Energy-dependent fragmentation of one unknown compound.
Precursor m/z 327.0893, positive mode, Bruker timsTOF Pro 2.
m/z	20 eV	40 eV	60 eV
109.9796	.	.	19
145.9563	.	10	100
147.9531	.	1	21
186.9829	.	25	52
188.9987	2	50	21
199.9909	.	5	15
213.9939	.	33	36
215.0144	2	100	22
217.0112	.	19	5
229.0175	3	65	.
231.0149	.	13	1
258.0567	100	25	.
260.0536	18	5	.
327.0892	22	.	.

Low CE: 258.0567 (C11H14Cl2N3+) most intense. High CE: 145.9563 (C5H2Cl2N+) most intense.
Which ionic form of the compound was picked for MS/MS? [M+H]+. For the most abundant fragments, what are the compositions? 258.0567 C11H14Cl2N3+; 229.0175 C9H9Cl2N3+; 215.0144 C9H9Cl2N2+; 213.9939 C8H6Cl2N3+; 199.9909 C8H6Cl2N2+; 188.9987 C7H7Cl2N2+; 186.9829 C7H5Cl2N2+; 145.9563 C5H2Cl2N+. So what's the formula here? C13H16Cl2N6. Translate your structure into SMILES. Clc1cnc(N2CCN(CCn3cncn3)CC2)c(Cl)c1.
